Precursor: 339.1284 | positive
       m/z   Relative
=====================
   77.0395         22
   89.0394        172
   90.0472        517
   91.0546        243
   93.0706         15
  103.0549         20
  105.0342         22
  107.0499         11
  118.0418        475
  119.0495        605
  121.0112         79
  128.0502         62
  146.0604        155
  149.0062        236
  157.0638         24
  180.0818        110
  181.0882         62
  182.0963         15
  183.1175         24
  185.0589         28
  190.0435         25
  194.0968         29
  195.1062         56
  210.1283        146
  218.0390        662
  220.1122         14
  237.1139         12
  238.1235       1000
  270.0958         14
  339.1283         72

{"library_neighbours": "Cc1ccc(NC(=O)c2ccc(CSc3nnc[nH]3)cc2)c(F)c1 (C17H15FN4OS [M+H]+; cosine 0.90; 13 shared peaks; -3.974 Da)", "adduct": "[M+H]+", "neutral_mass": "338.1201", "formula": "C18H18N4OS", "fragments": "238.1235 C16H16NO+; 218.0390 C10H8N3OS+; 119.0495 C8H7O+", "diagnostic_ions": "91.0546 = benzyl/tropylium", "smiles": "CCc1cccc(NC(=O)c2ccc(CSc3nnc[nH]3)cc2)c1", "instrument": "Bruker timsTOF Pro 2", "collision_energy": "stepped 20/40/60 eV", "ccs": "191.6"}
